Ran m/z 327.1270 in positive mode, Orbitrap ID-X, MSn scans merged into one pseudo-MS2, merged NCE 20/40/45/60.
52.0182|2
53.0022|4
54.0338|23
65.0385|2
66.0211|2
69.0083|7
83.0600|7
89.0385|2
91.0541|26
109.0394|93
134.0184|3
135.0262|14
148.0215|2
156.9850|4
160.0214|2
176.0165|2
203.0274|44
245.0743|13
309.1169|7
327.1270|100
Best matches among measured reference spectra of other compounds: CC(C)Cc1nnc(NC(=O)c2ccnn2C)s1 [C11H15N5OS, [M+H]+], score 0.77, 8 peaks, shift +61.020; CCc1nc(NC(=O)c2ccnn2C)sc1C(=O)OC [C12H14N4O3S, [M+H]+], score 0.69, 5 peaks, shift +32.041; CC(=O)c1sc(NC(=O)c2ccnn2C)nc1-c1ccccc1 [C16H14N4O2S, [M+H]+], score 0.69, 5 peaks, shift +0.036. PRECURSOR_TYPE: [M+H]+. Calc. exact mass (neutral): 326.1201. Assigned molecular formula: C17H18N4OS. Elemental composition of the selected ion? C17H19N4OS+. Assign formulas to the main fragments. 203.0274 C10H7N2OS+, 109.0394 C5H5N2O+, 91.0541 C7H7+. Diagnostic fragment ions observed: 91.0541 = benzyl/tropylium. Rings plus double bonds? 11. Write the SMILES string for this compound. CC(C)c1ccc(-c2csc(NC(=O)c3ccnn3C)n2)cc1.
